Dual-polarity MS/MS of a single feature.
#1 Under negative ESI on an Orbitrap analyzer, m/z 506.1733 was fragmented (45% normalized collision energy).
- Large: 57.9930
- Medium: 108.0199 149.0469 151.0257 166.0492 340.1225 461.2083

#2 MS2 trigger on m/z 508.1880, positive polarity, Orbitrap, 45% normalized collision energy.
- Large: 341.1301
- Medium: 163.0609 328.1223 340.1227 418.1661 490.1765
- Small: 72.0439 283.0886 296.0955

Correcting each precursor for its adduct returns 507.1806 from 506.1733 as [M-H]-; 507.1807 from 508.1880 as [M+H]+.
Suggest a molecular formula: C23H25N9O3S. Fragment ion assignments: from the [M-H]- precursor, 340.1225 C17H18N5OS-; 151.0257 C5H3N4O2-; 149.0469 C6H5N4O-; 108.0199 C4H2N3O-; 57.9930 CNO2-. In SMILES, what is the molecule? CNc1ccc(-c2nc(N3CCOCC3)c3sc(CN(C)c4ncc(C(=O)NO)cn4)cc3n2)cn1.
